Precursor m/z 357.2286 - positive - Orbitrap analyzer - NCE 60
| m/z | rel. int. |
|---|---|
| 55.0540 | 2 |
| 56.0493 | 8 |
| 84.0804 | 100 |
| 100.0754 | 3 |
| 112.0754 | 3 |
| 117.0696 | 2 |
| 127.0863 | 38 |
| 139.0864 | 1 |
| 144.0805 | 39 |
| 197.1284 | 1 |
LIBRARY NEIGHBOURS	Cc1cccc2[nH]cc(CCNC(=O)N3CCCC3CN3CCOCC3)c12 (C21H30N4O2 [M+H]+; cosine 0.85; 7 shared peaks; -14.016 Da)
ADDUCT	[M+H]+
CANDIDATE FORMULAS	C20H28N4O2 (+0.3 ppm), C15H31F3N4S (-2.3 ppm), C19H32O6 (+4.0 ppm), C13H25FN10O (+4.6 ppm), C17H34F2O3S (+4.6 ppm); 20 CHNOPSFCl formulas within 5 ppm
FORMULA	C20H28N4O2
SMILES	O=C(NCCc1c[nH]c2ccccc12)N1CCCC1CN1CCOCC1
